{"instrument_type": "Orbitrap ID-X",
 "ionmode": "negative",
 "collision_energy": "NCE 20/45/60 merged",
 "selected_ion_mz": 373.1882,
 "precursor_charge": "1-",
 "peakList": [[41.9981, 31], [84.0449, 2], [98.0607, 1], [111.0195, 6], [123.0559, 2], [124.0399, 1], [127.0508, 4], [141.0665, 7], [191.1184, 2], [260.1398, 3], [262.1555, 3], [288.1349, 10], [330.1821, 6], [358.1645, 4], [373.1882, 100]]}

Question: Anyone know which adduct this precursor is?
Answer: [M-H]-
Question: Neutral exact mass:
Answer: 374.1954
Question: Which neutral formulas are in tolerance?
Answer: C19H26N4O4 (+0.2 ppm), C15H31FO9 (+0.7 ppm), C13H32Cl2N6O2 (-2.4 ppm), C12H23F5N8 (-3.0 ppm); 34 CHNOPSFCl formulas within 5 ppm
Question: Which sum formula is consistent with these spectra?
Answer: C19H26N4O4
Question: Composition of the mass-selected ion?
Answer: C19H25N4O4-
Question: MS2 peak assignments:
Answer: 358.1645 C18H22N4O4-, 330.1821 C18H24N3O3-, 288.1349 C15H18N3O3-, 141.0665 C6H9N2O2-, 127.0508 C5H7N2O2-, 111.0195 C4H3N2O2-, 41.9981 CNO-
Question: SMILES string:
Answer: COc1ccccc1N1CCC(NC(=O)CN2C(=O)NC(C)(C)C2=O)CC1
